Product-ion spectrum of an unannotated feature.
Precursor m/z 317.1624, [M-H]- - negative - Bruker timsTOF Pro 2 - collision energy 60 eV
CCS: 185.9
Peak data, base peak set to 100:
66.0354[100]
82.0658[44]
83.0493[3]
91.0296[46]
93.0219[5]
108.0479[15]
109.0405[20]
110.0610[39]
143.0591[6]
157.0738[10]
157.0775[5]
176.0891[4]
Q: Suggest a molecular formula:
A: C16H22N4O3
Q: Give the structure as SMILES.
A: CC(C)c1noc(C(NC(=O)c2ccc[nH]2)C2CCOCC2)n1
